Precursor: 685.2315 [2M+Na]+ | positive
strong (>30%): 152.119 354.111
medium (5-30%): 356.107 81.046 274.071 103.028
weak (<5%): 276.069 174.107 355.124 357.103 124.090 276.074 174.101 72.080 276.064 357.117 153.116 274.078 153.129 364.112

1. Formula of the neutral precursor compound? C16H18ClN5O
2. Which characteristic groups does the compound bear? tertiary amine, benzene ring, pyrazole, aryl chloride
3. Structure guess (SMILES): CCCN(Cc1cc[nH]n1)Cc1nnc(-c2ccccc2Cl)o1
4. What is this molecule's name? {[5-(2-chlorophenyl)-1,3,4-oxadiazol-2-yl]methyl}(propyl)[(1H-pyrazol-3-yl)methyl]amine
5. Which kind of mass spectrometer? Bruker timsTOF Pro 2
6. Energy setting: 60 eV
7. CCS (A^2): 255.8
